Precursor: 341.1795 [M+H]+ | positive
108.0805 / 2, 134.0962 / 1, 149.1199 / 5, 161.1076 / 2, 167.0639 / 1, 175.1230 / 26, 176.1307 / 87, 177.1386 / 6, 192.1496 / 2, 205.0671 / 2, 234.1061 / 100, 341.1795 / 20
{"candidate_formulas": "C19H24N4S (+0.2 ppm), C11H20N10O3 (+0.7 ppm), C14H28O9 (-3.3 ppm), C21H25ClN2 (+4.7 ppm); 21 CHNOPSFCl formulas within 5 ppm", "formula": "C19H24N4S", "precursor_ion": "C19H25N4S+", "fragments": "234.1061 C12H16N3S+; 177.1386 C11H17N2+; 176.1307 C11H16N2+; 175.1230 C11H15N2+; 149.1199 C10H15N+", "groups": "aniline nitrogen; benzene ring", "smiles": "CCN(CC)c1ccc(C=NNC(=S)Nc2cccc(C)c2)cc1", "instrument": "Orbitrap ID-X", "collision_energy": "20% (normalized)"}
